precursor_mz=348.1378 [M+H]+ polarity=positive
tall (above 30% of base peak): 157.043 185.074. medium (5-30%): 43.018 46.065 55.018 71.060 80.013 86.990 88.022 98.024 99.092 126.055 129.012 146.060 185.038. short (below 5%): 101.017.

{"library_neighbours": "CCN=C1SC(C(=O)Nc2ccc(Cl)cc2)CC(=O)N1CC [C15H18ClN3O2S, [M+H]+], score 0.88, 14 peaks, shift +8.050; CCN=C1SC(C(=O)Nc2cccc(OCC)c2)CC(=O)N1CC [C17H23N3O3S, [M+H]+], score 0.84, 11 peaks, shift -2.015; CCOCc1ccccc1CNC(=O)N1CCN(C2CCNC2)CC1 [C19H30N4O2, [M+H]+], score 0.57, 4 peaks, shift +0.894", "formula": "C17H21N3O3S", "rdbe": "9", "smiles": "c1cc(C(C)=O)ccc1NC(=O)CC1SC(=NCC)N(CC)C1=O", "instrument": "Orbitrap ID-X", "collision_energy": "NCE 60"}
